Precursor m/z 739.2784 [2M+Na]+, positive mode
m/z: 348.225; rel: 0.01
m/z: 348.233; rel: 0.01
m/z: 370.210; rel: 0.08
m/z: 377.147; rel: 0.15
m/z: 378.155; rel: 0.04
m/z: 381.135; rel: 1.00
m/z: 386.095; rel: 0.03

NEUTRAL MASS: 358.1441
FORMULA: C18H19FN4O3
PRECURSOR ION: C36H38F2N8NaO6+
INSTRUMENT: Bruker timsTOF Pro 2
COLLISION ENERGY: 40 eV
CCS: 266.4
